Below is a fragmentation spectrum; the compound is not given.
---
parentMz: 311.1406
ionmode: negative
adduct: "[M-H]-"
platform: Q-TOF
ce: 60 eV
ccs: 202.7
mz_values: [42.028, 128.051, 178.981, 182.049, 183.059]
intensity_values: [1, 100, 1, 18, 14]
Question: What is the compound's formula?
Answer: C18H20N2O3
Question: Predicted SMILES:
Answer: O=C(O)CN(C(=O)c1cccc2cccnc12)C1CCCCC1
